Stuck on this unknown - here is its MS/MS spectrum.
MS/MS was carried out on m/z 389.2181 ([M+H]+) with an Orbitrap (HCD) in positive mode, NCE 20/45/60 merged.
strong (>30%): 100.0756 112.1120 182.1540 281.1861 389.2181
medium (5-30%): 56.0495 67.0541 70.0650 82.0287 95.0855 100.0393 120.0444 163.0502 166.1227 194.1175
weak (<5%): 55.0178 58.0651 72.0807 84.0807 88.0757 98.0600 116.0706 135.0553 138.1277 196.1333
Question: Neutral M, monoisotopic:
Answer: 388.2111
Question: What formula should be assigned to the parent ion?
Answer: C20H29N4O4+
Question: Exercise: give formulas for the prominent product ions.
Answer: 182.1540 C11H20NO+; 112.1120 C7H14N+; 100.0756 C5H10NO+; 95.0855 C7H11+; 67.0541 C5H7+
Question: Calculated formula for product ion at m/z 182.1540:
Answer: C11H20NO+
Question: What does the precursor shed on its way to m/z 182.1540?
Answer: C9H9N3O3
Question: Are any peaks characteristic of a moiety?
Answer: 100.0756 = methylene-morpholinium, 84.0807 = tetrahydropyridinium (piperidine type)
Question: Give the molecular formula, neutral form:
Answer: C20H28N4O4
Question: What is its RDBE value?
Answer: 9
Question: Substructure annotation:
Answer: amide; tertiary amine; piperidine; morpholine; furan
Question: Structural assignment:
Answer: C1COCCN1CCC1CCN(C(=O)CCc2nc(-c3ccco3)no2)CC1
